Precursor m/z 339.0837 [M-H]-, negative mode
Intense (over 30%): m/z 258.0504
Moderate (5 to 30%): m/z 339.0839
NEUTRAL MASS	340.0906
FORMULA	C16H13FN6S
GROUPS	benzene ring, thiophene, pyrimidine, aryl fluoride
SMILES	CN(Cc1nnc[nH]1)c1ncnc2scc(-c3ccc(F)cc3)c12
INSTRUMENT	Bruker timsTOF Pro 2
COLLISION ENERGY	20 eV
CCS	172.4
